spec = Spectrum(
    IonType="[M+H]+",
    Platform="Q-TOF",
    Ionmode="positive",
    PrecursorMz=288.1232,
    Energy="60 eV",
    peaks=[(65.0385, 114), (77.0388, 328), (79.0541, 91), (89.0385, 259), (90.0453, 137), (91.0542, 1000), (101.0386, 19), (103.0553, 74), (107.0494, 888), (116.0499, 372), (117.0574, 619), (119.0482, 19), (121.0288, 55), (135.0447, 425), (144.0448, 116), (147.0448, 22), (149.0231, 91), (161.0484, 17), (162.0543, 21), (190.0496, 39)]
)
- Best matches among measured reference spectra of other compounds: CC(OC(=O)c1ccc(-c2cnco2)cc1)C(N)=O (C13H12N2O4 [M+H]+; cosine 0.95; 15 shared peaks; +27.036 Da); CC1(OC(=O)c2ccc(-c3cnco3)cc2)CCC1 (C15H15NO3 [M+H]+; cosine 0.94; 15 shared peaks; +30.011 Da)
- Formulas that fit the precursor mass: C16H17NO4 (+0.6 ppm), C13H18FNO5 (-3.4 ppm), C9H14FN7O3 (+5.9 ppm), C9H22NO7P (+8.8 ppm); 30 CHNOPSFCl formulas within 10 ppm
- From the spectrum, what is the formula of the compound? C16H17NO4
- Which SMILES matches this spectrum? c1(-c2ccc(C(=O)OC3CCCC3OC)cc2)cnco1
